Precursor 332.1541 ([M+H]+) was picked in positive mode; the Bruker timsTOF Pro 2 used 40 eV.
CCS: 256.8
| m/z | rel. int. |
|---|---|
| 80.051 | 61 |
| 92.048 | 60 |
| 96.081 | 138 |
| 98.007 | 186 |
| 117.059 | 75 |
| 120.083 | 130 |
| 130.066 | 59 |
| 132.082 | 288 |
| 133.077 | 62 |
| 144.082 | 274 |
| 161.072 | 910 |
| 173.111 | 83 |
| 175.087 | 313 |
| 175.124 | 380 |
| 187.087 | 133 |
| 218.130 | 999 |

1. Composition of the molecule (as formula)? C16H21N5OS
2. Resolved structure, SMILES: CN1CCC(CNC(=O)NCc2cscn2)C1c1cccnc1
